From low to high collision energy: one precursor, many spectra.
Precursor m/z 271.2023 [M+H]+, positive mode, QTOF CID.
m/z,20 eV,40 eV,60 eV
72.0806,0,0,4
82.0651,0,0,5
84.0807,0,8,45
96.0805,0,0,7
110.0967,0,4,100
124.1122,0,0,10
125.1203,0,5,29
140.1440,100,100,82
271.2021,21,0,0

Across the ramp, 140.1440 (C9H18N+) is the base peak at the low end and 110.0967 (C7H12N+) at the high end.
1. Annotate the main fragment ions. 140.1440 C9H18N+; 125.1203 C8H15N+; 110.0967 C7H12N+; 84.0807 C5H10N+
2. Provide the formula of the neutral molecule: C14H26N2O3
3. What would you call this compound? 2-[N,3-dimethyl-2-(piperidin-1-yl)butanamido]propanoic acid
4. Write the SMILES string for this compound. CC(C)C(C(=O)N(C)C(C)C(=O)O)N1CCCCC1
